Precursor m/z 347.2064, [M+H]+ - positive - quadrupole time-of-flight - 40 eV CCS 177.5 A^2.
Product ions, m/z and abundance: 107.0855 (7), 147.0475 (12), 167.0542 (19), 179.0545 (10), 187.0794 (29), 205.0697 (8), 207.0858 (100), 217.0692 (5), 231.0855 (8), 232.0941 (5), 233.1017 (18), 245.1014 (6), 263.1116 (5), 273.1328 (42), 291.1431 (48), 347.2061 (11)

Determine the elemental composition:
C16H25F3N4O
Molecular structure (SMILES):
CC(C)Cn1c(CC(F)(F)F)nnc1N1CC(C)OC2(CCC2)C1
